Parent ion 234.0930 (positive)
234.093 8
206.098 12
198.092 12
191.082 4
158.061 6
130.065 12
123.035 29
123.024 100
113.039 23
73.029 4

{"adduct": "[M+H-H2O]+", "formula": "C13H14FNO3", "smiles": "O=C(O)C1CCCN(C(=O)c2ccc(F)cc2)C1", "name": "1-(4-fluorobenzoyl)piperidine-3-carboxylic Acid", "instrument": "Orbitrap ID-X", "collision_energy": "merged NCE 20/30/60"}
